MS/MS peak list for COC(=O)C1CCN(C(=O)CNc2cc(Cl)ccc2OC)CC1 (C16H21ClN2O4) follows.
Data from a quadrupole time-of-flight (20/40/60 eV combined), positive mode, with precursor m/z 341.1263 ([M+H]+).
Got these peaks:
84.0808   7 [C5H10N+] / 107.0731   7 [C7H9N+] / 112.0760   14 [C6H10NO+] / 117.0576   6 [C8H7N+] / 144.1027   66 [C7H14NO2+] / 154.0061   58 [C7H5ClNO+] / 155.0137   59 / 170.0376   100 [C8H9ClNO+] / 341.1269   31 [C16H22ClN2O4+]
Ion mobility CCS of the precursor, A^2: 179.8
